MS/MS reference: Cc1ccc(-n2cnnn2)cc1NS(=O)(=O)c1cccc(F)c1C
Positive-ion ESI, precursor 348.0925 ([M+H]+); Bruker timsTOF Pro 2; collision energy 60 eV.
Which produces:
above 30% of base peak: 146.072 / 119.061 / 92.050 / 104.050 [C7H6N+] | 5-30%: 118.053 / 102.034 [C7H4N+] / 117.045 / 129.045 / 78.047 / 77.039 [C6H5+] / 109.045 [C7H6F+] / 118.041 / 106.053 | below 5%: 130.040 [C7H4N3+] / 90.035 / 65.039
CCS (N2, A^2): 183.7
